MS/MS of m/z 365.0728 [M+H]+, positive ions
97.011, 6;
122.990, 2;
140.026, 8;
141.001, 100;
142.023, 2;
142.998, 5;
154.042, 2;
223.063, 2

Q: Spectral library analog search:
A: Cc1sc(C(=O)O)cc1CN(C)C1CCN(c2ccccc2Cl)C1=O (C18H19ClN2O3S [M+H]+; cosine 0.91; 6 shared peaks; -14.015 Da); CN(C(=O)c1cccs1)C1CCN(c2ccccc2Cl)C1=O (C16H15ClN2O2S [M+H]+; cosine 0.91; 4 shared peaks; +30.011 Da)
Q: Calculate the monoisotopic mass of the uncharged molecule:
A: 364.0648
Q: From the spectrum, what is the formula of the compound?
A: C17H17ClN2O3S
Q: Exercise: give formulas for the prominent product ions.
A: 141.001 C6H5O2S+, 140.026 C7H7ClN+, 97.011 C5H5S+
Q: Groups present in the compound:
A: carboxylic acid, lactam, tertiary amine, benzene ring, thiophene, aryl chloride
Q: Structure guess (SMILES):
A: CN(Cc1csc(C(=O)O)c1)C1CCN(c2ccccc2Cl)C1=O
Q: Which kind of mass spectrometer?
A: Bruker timsTOF Pro 2
Q: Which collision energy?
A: 40 eV
Q: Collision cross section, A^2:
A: 185.8
